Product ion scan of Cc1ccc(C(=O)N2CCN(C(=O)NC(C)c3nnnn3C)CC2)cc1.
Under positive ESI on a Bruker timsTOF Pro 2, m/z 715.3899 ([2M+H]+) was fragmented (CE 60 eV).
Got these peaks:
Peak: 113.0451 / 6, Peak: 119.0490 / 100
Peak: 154.0747 / 21, Peak: 205.1233 / 4
Peak: 205.1339 / 27
Ion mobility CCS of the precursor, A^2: 256.3
